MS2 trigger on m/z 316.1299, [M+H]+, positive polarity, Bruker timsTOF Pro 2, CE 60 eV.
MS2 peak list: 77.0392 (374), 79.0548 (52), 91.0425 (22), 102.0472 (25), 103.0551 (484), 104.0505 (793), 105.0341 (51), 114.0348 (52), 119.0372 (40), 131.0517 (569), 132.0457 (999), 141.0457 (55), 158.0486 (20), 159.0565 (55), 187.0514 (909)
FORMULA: C16H17N3O4
SMILES: O=C(NC1CCC(C(=O)O)C1)c1cc(-c2ccccc2O)[nH]n1
NAME: (1R,3S)-3-[5-(2-hydroxyphenyl)-1H-pyrazole-3-amido]cyclopentane-1-carboxylic acid
